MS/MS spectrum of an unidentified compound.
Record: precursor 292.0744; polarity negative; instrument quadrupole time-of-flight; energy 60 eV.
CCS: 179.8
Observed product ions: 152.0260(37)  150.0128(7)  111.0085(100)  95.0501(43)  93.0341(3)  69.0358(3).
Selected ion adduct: [M-H]-
Give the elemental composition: C15H16ClNO3
Tentative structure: O=C(CC1(C(=O)O)CCC1)N1CCc2ccc(Cl)cc21
